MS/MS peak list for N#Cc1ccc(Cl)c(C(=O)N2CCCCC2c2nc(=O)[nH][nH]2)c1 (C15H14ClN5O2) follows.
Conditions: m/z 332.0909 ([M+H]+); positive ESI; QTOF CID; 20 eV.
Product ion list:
M/Z	rel. int. (%)
332.091	100
314.080	3
247.063	25
233.048	17
163.990	32
152.082	41
140.082	3
84.081	29
70.065	7
